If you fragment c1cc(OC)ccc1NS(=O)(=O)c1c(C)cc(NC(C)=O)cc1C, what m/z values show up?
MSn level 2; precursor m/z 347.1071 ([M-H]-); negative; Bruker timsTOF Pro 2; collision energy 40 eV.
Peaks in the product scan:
mass/charge,Height,ion
106.0300,5,C6H4NO-
120.0819,10,C8H10N-
161.0836,2,
162.0922,100,C10H12NO-
208.0445,7,C10H10NO2S-
226.0544,49,C10H12NO3S-
CCS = 182.7
